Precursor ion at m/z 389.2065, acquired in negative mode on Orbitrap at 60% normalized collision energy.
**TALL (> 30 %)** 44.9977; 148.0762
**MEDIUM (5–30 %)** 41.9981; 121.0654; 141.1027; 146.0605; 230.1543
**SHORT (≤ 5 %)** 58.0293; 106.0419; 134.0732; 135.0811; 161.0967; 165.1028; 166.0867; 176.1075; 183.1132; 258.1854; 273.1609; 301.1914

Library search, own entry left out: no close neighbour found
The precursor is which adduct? [M+HCOO]-
Give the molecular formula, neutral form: C20H28N2O3
Compound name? 1-acetamido-N-(8-ethyl-3,4-dihydro-2H-1-benzopyran-4-yl)cyclohexane-1-carboxamide
Write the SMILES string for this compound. CCc1cccc2c1OCCC2NC(=O)C1(NC(C)=O)CCCCC1
